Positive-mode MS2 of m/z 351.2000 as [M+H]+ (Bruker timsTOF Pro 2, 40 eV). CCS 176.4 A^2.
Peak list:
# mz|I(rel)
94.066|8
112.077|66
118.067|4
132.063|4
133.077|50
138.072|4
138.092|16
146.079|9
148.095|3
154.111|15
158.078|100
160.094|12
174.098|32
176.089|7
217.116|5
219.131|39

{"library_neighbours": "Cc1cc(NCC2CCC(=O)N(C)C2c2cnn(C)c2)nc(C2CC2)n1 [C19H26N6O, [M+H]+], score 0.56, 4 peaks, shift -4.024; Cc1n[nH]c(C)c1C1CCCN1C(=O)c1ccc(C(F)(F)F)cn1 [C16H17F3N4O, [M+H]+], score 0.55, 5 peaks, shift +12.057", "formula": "C18H24F2N4O", "groups": "amide; tertiary amine; benzene ring; piperidine; imidazole", "smiles": "Cc1nc2ccccc2n1CCNC(=O)C1CCN(CC(F)F)CC1"}
